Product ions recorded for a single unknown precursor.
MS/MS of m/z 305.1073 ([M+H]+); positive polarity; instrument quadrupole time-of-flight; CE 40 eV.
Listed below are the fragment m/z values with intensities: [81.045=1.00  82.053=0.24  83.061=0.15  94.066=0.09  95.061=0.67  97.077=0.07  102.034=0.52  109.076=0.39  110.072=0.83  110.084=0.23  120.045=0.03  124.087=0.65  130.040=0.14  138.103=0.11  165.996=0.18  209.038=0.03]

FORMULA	C14H16N4O2S
SMILES	CCn1nccc1CN(C)S(=O)(=O)c1cccc(C#N)c1
